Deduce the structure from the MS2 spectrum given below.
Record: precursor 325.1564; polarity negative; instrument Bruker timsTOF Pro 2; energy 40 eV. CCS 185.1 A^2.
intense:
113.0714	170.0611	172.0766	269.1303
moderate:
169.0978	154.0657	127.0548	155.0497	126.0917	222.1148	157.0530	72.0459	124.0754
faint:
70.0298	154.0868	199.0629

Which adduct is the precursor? [M-H]-
What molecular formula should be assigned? C19H22N2O3
What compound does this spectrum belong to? N-[(furan-2-yl)(phenyl)methyl]-1-propanoylpyrrolidine-3-carboxamide
Enter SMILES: CCC(=O)N1CCC(C(=O)NC(c2ccccc2)c2ccco2)C1
